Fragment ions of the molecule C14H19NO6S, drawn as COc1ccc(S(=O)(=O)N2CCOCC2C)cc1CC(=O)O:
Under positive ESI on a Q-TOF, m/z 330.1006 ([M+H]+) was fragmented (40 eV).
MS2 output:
77.038: 277 C6H5+
105.033: 287 C7H5O+
107.050: 264 C7H7O+
109.065: 999 C7H9O+
133.028: 553 C8H5O2+
137.061: 795 C8H9O2+
149.023: 475 C8H5O3+
165.055: 587 C9H9O3+
Ion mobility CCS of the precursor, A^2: 167.3
